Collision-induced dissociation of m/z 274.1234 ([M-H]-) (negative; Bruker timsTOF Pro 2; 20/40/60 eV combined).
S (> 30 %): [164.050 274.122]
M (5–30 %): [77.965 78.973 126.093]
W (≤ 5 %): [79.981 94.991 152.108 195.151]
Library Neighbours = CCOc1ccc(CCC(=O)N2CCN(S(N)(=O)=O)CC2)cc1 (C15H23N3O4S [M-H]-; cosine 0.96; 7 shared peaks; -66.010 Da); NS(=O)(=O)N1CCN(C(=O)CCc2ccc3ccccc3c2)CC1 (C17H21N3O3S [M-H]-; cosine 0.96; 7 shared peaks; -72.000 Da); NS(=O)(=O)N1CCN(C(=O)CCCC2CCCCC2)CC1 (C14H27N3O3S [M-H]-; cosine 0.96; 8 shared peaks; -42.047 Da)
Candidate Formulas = C9H15F2N7O (+0.2 ppm), C11H21N3O3S (+1.1 ppm), C19H17NO (-1.2 ppm), C16H18FNO2 (-5.4 ppm); 18 CHNOPSFCl formulas within 10 ppm
Formula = C11H21N3O3S
Fragments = 164.050 C4H10N3O2S-; 78.973 HNO2S-; 77.965 NO2S-
Groups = amide, sulfonamide, piperazine
Smiles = NS(=O)(=O)N1CCN(C(=O)CC2CCCC2)CC1
